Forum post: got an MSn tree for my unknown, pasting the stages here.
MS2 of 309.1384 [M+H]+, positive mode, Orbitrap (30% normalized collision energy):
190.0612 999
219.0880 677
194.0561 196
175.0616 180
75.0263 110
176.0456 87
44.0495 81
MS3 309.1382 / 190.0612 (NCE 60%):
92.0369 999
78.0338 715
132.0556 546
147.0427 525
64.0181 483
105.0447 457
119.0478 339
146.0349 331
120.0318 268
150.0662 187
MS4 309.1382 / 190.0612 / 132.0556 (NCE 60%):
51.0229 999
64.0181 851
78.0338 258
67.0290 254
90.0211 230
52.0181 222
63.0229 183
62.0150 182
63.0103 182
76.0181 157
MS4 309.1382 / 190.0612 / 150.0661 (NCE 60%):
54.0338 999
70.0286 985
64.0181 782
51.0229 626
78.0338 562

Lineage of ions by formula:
C14H21N4O2S+, minus C5H13NS gives C9H8N3O2+, minus C2H2O2 gives C7H6N3+
C14H21N4O2S+, minus C5H13NS gives C9H8N3O2+, minus C2O gives C7H8N3O+
formula: C14H20N4O2S
smiles: COc1c(C(=O)NCCSC(C)C)cnc2c1cnn2C
